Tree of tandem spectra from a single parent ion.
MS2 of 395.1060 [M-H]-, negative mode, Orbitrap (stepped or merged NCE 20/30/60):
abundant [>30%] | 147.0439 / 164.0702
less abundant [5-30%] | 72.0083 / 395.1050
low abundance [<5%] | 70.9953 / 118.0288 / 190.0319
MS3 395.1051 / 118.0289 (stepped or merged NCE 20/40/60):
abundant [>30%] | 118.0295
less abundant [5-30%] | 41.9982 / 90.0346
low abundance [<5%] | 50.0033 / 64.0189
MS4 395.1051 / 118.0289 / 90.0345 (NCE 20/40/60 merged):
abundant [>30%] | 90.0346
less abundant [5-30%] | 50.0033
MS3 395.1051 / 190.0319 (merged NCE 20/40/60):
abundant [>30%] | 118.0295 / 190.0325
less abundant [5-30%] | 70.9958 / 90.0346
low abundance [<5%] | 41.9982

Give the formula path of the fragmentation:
C21H19N2O4S-, minus C11H11NO3 gives C10H8NOS-
1. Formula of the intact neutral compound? C21H20N2O4S
2. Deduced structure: COc1ccccc1-c1nc(CC(=O)NC(Cc2ccccc2)C(=O)O)cs1
